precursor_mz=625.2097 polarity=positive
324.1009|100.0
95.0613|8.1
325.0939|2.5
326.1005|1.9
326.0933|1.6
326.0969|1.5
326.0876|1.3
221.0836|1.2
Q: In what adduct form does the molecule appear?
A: [2M+Na]+
Q: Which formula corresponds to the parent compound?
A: C13H15N7S
Q: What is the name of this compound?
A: 2-(4-ethyl-5-{[(1-methyl-1H-pyrazol-4-yl)methyl]sulfanyl}-4H-1,2,4-triazol-3-yl)pyrazine
Q: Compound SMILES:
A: CCn1c(SCc2cnn(C)c2)nnc1-c1cnccn1
Q: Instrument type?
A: Bruker timsTOF Pro 2
Q: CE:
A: stepped 20/40/60 eV
Q: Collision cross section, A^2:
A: 233.8
